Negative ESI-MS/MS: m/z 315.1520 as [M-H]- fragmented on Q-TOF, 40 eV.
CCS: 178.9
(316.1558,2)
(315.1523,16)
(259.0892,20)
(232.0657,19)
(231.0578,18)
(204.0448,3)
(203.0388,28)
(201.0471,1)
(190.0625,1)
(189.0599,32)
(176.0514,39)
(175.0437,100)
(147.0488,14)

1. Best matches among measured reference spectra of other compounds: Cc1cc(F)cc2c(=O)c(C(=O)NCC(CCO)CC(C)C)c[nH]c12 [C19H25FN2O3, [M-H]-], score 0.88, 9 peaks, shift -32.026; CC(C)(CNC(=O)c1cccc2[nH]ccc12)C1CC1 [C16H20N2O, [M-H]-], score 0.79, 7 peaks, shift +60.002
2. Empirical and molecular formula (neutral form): C18H21FN2O2
3. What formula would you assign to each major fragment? 259.0892 C14H12FN2O2-; 232.0657 C12H9FN2O2-; 203.0388 C11H6FNO2-; 176.0514 C10H7FNO-; 175.0437 C10H6FNO-
4. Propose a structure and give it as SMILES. Cc1cc(F)cc2c(=O)c(C(=O)N3CC(C)(C)C3(C)C)c[nH]c12
5. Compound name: 6-fluoro-8-methyl-3-(2,2,3,3-tetramethylazetidine-1-carbonyl)-1,4-dihydroquinolin-4-one
